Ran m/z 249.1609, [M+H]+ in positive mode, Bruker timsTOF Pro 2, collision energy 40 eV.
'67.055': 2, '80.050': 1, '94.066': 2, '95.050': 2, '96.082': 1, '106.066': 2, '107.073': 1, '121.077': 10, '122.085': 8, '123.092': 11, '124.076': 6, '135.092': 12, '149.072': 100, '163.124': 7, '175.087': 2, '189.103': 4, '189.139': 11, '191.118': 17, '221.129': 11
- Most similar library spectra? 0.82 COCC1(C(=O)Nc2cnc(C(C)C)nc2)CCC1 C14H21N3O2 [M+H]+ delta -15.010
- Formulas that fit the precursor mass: C12H25O3P (-2.0 ppm), C14H20N2O2 (+4.6 ppm), C9H21ClN6 (+8.1 ppm), C9H18F2N6 (-10.0 ppm); 8 CHNOPSFCl formulas within 10 ppm
- What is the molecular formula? C14H20N2O2
- What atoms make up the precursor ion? C14H21N2O2+
- Assign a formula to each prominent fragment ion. 191.118 C11H15N2O+; 149.072 C8H9N2O+; 135.092 C8H11N2+
- Molecular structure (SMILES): COCC1(C(=O)Nc2ccc(C)nc2C)CCC1
